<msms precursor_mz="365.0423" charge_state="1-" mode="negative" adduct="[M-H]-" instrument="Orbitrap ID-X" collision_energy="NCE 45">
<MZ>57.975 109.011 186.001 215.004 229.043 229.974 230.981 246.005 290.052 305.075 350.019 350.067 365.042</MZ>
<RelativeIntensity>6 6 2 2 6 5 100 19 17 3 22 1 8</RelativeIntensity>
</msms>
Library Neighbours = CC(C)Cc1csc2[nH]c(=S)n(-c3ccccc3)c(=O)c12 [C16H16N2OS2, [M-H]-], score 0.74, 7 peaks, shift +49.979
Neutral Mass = 366.0497
Formula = C19H14N2O2S2
Precursor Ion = C19H13N2O2S2-
Neutral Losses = CH3 (a methyl radical) to 350.019
Smiles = COc1ccc(-c2csc3[nH]c(=S)n(-c4ccccc4)c(=O)c23)cc1
